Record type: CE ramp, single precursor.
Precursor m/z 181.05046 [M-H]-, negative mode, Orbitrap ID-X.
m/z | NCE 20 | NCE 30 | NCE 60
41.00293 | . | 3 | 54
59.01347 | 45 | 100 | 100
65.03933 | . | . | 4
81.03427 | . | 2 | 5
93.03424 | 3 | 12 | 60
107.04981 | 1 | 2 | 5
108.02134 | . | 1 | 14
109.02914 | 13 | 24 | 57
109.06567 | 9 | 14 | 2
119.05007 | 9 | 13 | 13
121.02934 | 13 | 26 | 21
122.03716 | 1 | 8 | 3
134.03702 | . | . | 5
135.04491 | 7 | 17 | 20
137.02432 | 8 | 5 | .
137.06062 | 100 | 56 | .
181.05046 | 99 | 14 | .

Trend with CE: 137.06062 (C8H9O2-) dominant early, 59.01347 (C2H3O2-) dominant late.
FORMULA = C9H10O4
SMILES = O=C(O)CCc1ccc(O)c(O)c1
NAME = Dihydrocaffeic acid
